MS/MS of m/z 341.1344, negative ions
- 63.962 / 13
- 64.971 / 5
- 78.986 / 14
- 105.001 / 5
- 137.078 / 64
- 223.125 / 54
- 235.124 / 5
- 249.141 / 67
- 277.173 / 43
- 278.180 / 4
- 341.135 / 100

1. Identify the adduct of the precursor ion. [M-H]-
2. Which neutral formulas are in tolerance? C16H23FN2O3S (+1.0 ppm), C27H18 (+2.4 ppm), C16H20F2N2O4 (+7.5 ppm), C13H27O8P (-7.8 ppm), C11H21ClF2N6O2 (+10.0 ppm); 63 CHNOPSFCl formulas within 10 ppm
3. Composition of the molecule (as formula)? C16H23FN2O3S
4. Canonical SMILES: CCC(C(=O)NCCN1CCS(=O)(=O)CC1)c1ccc(F)cc1
5. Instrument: Bruker timsTOF Pro 2
6. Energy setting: 20/40/60 eV combined
7. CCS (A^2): 178.2
